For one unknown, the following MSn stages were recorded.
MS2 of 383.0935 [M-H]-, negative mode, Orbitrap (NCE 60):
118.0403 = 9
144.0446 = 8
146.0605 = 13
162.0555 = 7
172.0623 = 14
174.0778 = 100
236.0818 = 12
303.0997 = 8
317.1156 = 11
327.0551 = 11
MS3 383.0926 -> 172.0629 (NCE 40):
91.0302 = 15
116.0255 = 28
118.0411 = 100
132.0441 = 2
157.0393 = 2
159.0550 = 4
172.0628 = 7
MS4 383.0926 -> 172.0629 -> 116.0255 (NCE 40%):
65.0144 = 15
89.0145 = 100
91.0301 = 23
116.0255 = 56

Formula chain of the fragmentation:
C17H15N6O3S- -(C9H9NO3S)-> C8H6N5- -(C2H4N2)-> C6H2N3-
{"formula": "C17H16N6O3S", "smiles": "Cn1cnnc1-c1cncc(NS(=O)(=O)c2ccc3c(c2)CCC(=O)N3)c1", "name": "N-[5-(4-methyl-4H-1,2,4-triazol-3-yl)pyridin-3-yl]-2-oxo-1,2,3,4-tetrahydroquinoline-6-sulfonamide"}
